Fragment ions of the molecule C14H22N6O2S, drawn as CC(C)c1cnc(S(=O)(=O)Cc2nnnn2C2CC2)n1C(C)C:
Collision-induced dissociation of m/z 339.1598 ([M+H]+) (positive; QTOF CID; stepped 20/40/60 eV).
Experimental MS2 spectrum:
++, 5–30 %: m/z 108.069 [C6H8N2+] / 110.084 [C6H10N2+] / 176.119
+++, > 30 %: m/z 95.061 / 111.092 [C6H11N2+] / 123.092 / 153.139 [C9H17N2+] / 157.043 [C6H9N2OS+] / 217.101 [C9H17N2O2S+] / 254.077 / 297.113 [C11H17N6O2S+] / 339.161 [C14H23N6O2S+]
